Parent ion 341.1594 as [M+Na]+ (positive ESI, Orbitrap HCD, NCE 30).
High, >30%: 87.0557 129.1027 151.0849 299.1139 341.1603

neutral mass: 318.1692
formula: C16H22N4O3
rdbe: 8
smiles: CCOc1ccc(-c2noc(CN(CC(N)=O)C(C)C)n2)cc1
